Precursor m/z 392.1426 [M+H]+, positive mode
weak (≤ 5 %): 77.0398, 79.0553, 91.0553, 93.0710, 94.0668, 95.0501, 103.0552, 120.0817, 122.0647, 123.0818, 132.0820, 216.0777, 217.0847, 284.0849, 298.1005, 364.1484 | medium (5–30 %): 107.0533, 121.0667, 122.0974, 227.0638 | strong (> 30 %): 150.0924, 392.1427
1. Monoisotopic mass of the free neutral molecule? 391.1344
2. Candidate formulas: C19H19F2N3O4 (+2.5 ppm), C13H22ClN7O5 (-4.5 ppm), C13H20F2N7O3P (+5.1 ppm), C13H28Cl2FN5OS (-5.7 ppm), C12H27Cl2N5O5 (-9.2 ppm); 125 CHNOPSFCl formulas within 10 ppm
3. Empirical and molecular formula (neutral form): C19H19F2N3O4
4. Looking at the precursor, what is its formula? C19H20F2N3O4+
5. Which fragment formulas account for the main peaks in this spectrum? 364.1484 C18H20F2N3O3+, 227.0638 C10H9F2N2O2+
6. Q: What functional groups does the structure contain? methoxy, tertiary amine, benzene ring, furan
7. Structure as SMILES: COc1cc(-c2noc(CN3CCCc4occc4C3)n2)ccc1OC(F)F
8. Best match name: 3-[4-(difluoromethoxy)-3-methoxyphenyl]-5-({4H,5H,6H,7H,8H-furo[3,2-c]azepin-5-yl}methyl)-1,2,4-oxadiazole
9. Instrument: Bruker timsTOF Pro 2
10. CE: 20/40/60 eV combined
11. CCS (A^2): 198.0
